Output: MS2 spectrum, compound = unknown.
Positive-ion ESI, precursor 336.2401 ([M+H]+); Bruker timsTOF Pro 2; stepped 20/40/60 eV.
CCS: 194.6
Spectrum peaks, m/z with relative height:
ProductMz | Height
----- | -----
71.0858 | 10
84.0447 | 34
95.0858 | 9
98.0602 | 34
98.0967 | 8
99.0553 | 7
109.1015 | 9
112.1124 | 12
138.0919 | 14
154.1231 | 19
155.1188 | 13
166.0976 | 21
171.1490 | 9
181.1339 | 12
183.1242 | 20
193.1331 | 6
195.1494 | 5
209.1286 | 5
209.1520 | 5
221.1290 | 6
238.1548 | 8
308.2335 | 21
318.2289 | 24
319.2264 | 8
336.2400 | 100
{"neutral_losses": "H2O (water) to 318.2289", "formula": "C17H29N5O2", "groups": "amide, lactam", "smiles": "CC(C)CCn1cc(C(=O)NC2CCC(=O)NC2C(C)(C)C)nn1", "name": "N-[(2S,3R)-2-tert-butyl-6-oxopiperidin-3-yl]-1-(3-methylbutyl)-1H-1,2,3-triazole-4-carboxamide"}
